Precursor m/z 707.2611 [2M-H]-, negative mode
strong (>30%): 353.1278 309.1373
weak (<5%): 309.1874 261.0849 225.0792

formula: C17H23ClN2O4
fragments: 353.1278 C17H22ClN2O4-, 309.1373 C16H22ClN2O2-
name: 2-[({[(4-chlorophenyl)methyl]carbamoyl}methyl)(ethyl)carbamoyl]-3-methylbutanoic acid
smiles: CCN(CC(=O)NCc1ccc(Cl)cc1)C(=O)C(C(=O)O)C(C)C
instrument: Bruker timsTOF Pro 2
collision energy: 20 eV
ccs: 258.2
